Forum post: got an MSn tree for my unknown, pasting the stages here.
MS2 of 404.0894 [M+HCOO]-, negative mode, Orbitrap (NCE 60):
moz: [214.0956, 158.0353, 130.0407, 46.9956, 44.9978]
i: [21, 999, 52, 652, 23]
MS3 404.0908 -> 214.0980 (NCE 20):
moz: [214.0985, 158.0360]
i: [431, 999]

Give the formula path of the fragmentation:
C16H17F3N3O4S- -(C4H5F3O3S)-> C12H12N3O-
Top-ranked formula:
C15H16F3N3O2S
Structure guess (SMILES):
S(C)CC(C)(C)C(=O)Nc1ccc(-c2noc(C(F)(F)F)n2)cc1
